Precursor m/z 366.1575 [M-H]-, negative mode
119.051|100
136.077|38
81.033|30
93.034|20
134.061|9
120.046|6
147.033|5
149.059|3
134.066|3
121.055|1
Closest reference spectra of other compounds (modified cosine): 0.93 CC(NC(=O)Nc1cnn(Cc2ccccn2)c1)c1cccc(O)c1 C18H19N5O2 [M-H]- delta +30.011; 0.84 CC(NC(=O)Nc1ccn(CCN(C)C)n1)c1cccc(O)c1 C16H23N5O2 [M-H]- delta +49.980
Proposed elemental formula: C19H21N5O3
Give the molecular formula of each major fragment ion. 149.059 C9H9O2-, 136.077 C8H10NO-, 134.061 C8H8NO-, 120.046 C7H6NO-, 119.051 C8H7O-, 93.034 C6H5O-
Give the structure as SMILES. c1c(O)cccc1C(C)(CO)NC(=O)Nc1ccn(Cc2ccccn2)n1
Instrument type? Bruker timsTOF Pro 2
Energy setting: 60 eV
CCS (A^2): 186.7
